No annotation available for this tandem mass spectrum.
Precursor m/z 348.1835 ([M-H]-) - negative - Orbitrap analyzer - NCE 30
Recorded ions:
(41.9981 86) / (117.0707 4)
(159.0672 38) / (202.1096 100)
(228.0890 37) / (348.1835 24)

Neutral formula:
C20H23N5O
Candidate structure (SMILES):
c1cccn1-c1ccc(NCCNC(=O)C(CC)c2ccccc2)nn1
